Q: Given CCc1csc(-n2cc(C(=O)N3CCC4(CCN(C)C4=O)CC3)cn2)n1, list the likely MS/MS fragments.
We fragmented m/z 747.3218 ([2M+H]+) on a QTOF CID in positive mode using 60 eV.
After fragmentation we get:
206.0387	100 C9H8N3OS+
167.1184	9 C9H15N2O+
179.0280	5
